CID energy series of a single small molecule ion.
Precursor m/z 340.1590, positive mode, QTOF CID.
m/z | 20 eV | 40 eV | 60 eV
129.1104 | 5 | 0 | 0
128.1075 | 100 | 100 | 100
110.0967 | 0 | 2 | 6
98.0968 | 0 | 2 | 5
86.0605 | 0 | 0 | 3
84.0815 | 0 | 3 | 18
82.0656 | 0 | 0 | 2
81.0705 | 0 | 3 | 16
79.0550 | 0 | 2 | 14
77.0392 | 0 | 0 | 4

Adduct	[M+H]+
Fragments	128.1075 C7H14NO+, 84.0815 C5H10N+, 81.0705 C6H9+
Formula	C15H19F2N5O2
Smiles	OCC1CCCCN1Cc1nnnn1-c1ccc(OC(F)F)cc1
Name	[1-({1-[4-(difluoromethoxy)phenyl]-1H-1,2,3,4-tetrazol-5-yl}methyl)piperidin-2-yl]methanol
